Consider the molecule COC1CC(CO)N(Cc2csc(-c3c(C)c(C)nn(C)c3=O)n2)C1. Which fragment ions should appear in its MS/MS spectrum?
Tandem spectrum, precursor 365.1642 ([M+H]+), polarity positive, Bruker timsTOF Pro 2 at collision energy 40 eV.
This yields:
70.995 29
164.082 445
177.046 27
203.027 46 C10H7N2OS+
206.075 91 C10H12N3S+
219.046 22
234.070 999 C11H12N3OS+
236.066 55
CCS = 183.7
